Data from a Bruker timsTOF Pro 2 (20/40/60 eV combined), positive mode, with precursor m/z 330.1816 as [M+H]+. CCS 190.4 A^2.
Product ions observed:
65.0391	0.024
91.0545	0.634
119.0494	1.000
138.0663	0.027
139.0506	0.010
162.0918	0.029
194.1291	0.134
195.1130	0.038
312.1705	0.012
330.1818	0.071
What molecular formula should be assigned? C18H23N3O3. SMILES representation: CCC(C)c1cc(C(=O)NCCNC(=O)c2cccc(C)c2)on1.
